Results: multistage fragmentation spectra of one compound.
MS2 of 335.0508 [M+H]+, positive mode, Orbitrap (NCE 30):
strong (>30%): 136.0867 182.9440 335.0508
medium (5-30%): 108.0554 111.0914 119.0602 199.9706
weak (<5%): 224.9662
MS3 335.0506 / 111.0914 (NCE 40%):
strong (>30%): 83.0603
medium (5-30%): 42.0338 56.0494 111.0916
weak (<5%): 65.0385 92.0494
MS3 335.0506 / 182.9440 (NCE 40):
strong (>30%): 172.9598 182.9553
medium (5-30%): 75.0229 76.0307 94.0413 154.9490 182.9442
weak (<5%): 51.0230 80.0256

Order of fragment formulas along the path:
C14H16BrN4O+, minus C8H5BrN2O gives C6H11N2+
C14H16BrN4O+, minus C7H12N4 gives C7H4BrO+
formula	C14H15BrN4O
smiles	CCn1ncc(C=NNC(=O)c2cccc(Br)c2)c1C
